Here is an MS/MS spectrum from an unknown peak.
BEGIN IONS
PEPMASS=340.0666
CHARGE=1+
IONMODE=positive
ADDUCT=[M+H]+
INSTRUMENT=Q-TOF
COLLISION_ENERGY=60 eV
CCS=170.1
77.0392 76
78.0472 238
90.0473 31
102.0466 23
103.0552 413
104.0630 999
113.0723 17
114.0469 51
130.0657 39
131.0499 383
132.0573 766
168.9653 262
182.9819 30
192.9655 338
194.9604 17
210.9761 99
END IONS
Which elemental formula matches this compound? C14H18BrN3O2
Putative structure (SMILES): CCc1ccc(Br)cc1C(=O)N1CC(NC(=O)NC)C1
